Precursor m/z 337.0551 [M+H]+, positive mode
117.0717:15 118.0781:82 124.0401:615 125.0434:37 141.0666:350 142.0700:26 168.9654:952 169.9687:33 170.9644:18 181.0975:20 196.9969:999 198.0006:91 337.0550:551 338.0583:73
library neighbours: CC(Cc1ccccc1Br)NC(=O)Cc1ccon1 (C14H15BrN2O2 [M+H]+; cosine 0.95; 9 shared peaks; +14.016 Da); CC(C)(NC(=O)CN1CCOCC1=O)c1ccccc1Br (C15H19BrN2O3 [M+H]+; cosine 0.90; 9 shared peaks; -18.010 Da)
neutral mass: 336.0473
formula: C15H17BrN2O2
fragments: 196.9969 C9H10Br+; 168.9654 C7H6Br+; 124.0401 C6H6NO2+
groups: amide, benzene ring, aryl bromide
smiles: CCc1ocnc1C(=O)NCC(C)c1ccc(Br)cc1
instrument: Bruker timsTOF Pro 2
collision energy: 20 eV
ccs: 164.3
